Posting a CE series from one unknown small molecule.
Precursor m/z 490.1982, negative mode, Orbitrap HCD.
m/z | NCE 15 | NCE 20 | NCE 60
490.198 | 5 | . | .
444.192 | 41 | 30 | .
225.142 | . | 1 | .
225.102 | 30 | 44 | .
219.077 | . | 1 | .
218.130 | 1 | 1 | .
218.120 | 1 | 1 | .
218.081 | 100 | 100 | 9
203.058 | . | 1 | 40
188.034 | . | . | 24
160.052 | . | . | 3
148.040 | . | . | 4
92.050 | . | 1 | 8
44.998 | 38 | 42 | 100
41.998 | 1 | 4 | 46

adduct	[M+HCOO]-
formula	C26H27N3O4
smiles	COc1ccc(N2CC(NC(=O)NC(c3ccccc3)c3ccccc3)CC2=O)cc1OC
